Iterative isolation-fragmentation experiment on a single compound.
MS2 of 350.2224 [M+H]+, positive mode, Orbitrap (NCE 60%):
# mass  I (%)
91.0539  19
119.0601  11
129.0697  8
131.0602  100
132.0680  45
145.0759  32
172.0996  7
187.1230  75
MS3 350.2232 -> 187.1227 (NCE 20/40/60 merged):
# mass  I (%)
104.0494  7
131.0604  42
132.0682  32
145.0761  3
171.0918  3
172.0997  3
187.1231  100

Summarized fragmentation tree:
C22H28N3O+ -(C10H13NO)-> C12H15N2+
{"formula": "C22H27N3O", "smiles": "C(C)(C)CC(NC(=O)CCCc1ccccc1)c1nc2ccccc2[nH]1"}
